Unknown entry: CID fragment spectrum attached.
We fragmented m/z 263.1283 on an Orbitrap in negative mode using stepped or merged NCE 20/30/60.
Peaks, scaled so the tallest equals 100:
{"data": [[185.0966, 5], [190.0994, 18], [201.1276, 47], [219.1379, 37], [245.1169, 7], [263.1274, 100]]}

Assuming [M-H]-, subtracting the adduct gives 263.1283 + 1.0073 = 264.1356 Da for the neutral.
Considering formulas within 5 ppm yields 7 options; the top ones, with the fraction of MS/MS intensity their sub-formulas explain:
C10H21ClN4O2 +1.0 ppm, 59%
C9H21N4O3P +1.7 ppm, 59%
C15H20O4 -2.2 ppm, 100%
C8H20N6O2S -4.8 ppm, 55%
Second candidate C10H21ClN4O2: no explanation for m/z 201.1276. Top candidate C15H20O4: C14H17O-.
C15H20O4 was retained as the molecular formula: -2.2 ppm, RDBE 6, best fragment agreement.
Working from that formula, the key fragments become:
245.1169 C15H17O3-, loss of water (H2O)
219.1379 C14H19O2-, loss of carbon dioxide (CO2)
201.1276 C14H17O-, loss of CH2O3
190.0994 C12H14O2-, loss of C3H5O2
185.0966 C13H13O-, loss of C2H6O3
Candidate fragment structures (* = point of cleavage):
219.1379 *C(=C)C1C(O)CC2(C)C(O)CC=C(C)C2C1*
It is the C15H20O4 compound drawn as C1(=C)C(=O)OC2C1C(O)CC1(C)C(O)CC=C(C)C21.
Biosynthetic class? Terpenoids > Sesquiterpenoids > Eudesmane sesquiterpenoids
